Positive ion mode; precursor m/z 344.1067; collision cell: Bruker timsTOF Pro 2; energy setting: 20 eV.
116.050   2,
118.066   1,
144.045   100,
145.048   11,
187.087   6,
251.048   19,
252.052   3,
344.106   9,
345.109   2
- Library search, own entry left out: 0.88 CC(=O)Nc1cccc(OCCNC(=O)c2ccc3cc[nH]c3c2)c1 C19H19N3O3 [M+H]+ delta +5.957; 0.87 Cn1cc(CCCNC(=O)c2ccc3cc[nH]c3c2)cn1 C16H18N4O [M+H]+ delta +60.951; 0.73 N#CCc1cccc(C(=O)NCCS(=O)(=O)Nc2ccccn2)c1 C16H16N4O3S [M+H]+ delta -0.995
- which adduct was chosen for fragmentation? [M+H]+
- Which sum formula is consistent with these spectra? C17H17N3O3S
- Loss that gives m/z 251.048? C6H7N
- Does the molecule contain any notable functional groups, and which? amide, aniline nitrogen, sulfonamide, benzene ring, pyridine
- Give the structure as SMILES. O=C(NCCS(=O)(=O)Nc1ccccc1)c1cc2ccccn2c1
- What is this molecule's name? N-[2-(phenylsulfamoyl)ethyl]indolizine-2-carboxamide
